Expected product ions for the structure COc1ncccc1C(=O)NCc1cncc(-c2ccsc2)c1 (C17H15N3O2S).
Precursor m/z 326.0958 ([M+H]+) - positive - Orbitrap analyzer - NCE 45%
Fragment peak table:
136.0393 : 100 <C7H6NO2+>; 174.0373 : 46 <C10H8NS+>; 326.0959 : 16 <C17H16N3O2S+>; 173.0295 : 6 <C10H7NS+>; 308.0856 : 3 <C17H14N3OS+>; 80.0494 : 3 <C5H6N+>; 147.0262 : 3; 189.0481 : 2 <C10H9N2S+>; 205.0797 : 2
